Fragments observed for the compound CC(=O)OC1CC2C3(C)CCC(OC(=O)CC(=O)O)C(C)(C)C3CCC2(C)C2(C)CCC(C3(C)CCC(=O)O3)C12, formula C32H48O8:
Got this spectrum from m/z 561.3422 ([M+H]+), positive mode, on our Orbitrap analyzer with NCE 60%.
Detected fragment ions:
{"peak_list": [[95.085, 975], [107.085, 919], [109.101, 713], [119.085, 901], [121.101, 999], [133.101, 933], [135.117, 753], [147.117, 848]]}
